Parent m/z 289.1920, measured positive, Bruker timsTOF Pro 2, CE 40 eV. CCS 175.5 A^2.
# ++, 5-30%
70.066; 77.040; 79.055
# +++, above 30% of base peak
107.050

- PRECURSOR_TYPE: [M+H]+
- neutral_monoisotopic_mass: 288.1838
- What's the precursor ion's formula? C17H25N2O2+
- Top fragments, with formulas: 107.050 C7H7O+; 79.055 C6H7+; 77.040 C6H5+; 70.066 C4H8N+
- What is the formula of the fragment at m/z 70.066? C4H8N+
- What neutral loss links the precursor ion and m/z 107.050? C10H18N2O
- Characteristic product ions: 77.040 = phenyl; 70.066 = pyrrolinium (proline/pyrrolidine immonium)
- Elemental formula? C17H24N2O2
- Calculate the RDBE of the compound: 7
- What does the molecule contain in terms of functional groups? amide, secondary amine, benzene ring, pyrrolidine
- Write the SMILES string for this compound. O=C(NCc1ccccc1OC1CCCC1)C1CCCN1
- Name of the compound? (2S)-N-{[2-(cyclopentyloxy)phenyl]methyl}pyrrolidine-2-carboxamide
